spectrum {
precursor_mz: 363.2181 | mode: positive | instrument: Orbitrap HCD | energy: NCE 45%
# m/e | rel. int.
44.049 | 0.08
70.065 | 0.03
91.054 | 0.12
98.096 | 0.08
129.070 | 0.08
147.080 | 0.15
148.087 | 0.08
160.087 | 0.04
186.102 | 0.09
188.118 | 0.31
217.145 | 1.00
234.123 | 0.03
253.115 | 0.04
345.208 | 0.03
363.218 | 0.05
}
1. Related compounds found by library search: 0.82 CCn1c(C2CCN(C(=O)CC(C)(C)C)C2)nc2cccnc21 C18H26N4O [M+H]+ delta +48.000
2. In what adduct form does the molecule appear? [M+H]+
3. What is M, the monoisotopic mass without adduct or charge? 362.2107
4. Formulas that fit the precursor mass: C22H26N4O (+0.4 ppm), C11H29ClF2N8O (-3.5 ppm), C20H31N2O2P (-4.1 ppm), C12H27FN10S (-4.6 ppm), C21H31ClN2O (-4.6 ppm); 20 CHNOPSFCl formulas within 5 ppm
5. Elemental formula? C22H26N4O
6. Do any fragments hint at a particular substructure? 91.054 = benzyl/tropylium; 70.065 = pyrrolinium (proline/pyrrolidine immonium)
7. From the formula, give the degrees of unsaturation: 12
8. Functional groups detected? amide, benzene ring, pyridine, pyrrolidine, imidazole
9. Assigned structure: c1(C2CCN(C(=O)CCCc3ccccc3)C2)nc2cccnc2n1CC
10. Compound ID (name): 1-(3-{3-ETHYL-3H-IMIDAZO[4,5-B]PYRIDIN-2-YL}PYRROLIDIN-1-YL)-4-PHENYLBUTAN-1-ONE
